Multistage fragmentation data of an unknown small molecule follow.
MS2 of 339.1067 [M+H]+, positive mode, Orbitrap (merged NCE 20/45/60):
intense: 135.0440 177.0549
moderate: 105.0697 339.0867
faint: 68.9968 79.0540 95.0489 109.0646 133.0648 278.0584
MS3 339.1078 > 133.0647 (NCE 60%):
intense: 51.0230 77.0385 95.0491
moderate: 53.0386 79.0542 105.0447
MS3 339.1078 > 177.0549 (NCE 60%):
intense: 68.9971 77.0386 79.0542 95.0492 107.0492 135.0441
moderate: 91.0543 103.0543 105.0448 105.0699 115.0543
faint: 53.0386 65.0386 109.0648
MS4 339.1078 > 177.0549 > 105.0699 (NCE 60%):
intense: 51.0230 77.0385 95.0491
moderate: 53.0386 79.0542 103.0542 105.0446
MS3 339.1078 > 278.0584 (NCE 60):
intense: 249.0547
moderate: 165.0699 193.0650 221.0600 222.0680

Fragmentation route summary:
C16H19O8+ -(C7H10O7)-> C9H9O+
C16H19O8+ -(C6H10O5)-> C10H9O3+
Question: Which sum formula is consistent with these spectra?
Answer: C16H18O8
Question: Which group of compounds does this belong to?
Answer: Coumarin glycosides
Question: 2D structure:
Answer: C(O)C1OC(Oc2cc(=O)oc3cccc(C)c23)C(O)C(O)C1O
Question: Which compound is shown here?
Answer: Gerberinside
